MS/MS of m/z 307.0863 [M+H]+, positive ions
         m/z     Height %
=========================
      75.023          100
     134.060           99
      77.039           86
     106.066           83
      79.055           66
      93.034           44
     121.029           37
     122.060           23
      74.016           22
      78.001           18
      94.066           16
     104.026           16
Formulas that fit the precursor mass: C11H8F2N8O (+0.4 ppm), C13H14N4O3S (+1.2 ppm), C15H15ClF4 (-2.7 ppm), C10H21ClFO5P (-2.9 ppm), C10H18ClF3N2OS (+3.2 ppm); 67 CHNOPSFCl formulas within 10 ppm. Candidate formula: C13H14N4O3S. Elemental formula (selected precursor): C13H15N4O3S+. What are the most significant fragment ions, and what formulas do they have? 134.060 C8H8NO+; 106.066 C7H8N+; 79.055 C6H7+; 77.039 C6H5+; 75.023 C6H3+. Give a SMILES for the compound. CNS(=O)(=O)c1ccc(C(=O)NCc2ncccn2)cc1. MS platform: Bruker timsTOF Pro 2. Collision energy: 60 eV. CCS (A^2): 175.9.
